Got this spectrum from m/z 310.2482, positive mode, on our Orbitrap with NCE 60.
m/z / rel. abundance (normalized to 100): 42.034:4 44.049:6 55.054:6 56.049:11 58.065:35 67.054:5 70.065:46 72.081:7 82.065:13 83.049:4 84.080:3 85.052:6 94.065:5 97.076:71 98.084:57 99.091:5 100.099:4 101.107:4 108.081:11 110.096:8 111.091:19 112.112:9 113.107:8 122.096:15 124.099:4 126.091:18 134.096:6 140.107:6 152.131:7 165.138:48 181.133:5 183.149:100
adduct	[M+H]+
formula	C17H31N3O2
smiles	O=C(CN1CCN(CC(O)C2CC2)CC1)N1CCCCCC1
